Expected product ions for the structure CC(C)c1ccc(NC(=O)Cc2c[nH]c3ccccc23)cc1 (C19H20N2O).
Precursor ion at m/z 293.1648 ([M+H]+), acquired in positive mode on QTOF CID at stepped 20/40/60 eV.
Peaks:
# small (≤ 5 %)
94.065, 117.059, 132.080
# medium (5–30 %)
77.038, 103.054, 136.113, 293.165
# large (> 30 %)
130.066
